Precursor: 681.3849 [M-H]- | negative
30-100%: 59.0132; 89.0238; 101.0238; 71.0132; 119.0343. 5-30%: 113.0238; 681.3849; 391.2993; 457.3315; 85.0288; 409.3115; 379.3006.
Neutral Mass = 682.3928
Formula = C36H58O12
Class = Lipids and lipid-like molecules / Steroids and steroid derivatives
Smiles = CC1(C)CCC2(C(=O)O)C(O)CC3(C)C(=CCC4C5(C)CC(O)C(OC6OC(CO)C(O)C(O)C6O)C(CO)(CO)C5CCC43C)C2C1
Instrument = Orbitrap ID-X
Collision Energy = merged NCE 20/45/60
